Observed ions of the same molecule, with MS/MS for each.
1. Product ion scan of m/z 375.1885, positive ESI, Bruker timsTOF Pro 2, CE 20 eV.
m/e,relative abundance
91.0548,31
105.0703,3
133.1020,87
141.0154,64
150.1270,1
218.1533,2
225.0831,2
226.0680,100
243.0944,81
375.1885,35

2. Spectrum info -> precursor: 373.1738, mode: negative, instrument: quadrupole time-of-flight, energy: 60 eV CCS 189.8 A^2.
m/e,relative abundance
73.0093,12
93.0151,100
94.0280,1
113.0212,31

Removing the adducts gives 374.1812 from 375.1885 as [M+H]+, 374.1811 from 373.1738 as [M-H]-.
1. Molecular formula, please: C21H24F2N2O2
2. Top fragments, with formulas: from the [M-H]- precursor, 113.0212 C6H3F2-, 93.0151 C6H2F-
3. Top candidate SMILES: CC(C)C(NC(=O)CCCNC(=O)c1ccc(F)cc1F)c1ccccc1
